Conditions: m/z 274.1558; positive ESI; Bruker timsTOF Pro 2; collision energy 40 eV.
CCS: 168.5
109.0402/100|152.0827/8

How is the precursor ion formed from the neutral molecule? [M+H]+. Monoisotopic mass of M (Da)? 273.1477. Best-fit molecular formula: C15H19N3O2. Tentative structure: c1(C)cc(C)ccc1OCCNC(=O)c1cnn(C)c1. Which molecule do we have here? N-[2-(2,4-dimethylphenoxy)ethyl]-1-methyl-1H-pyrazole-4-carboxamide.
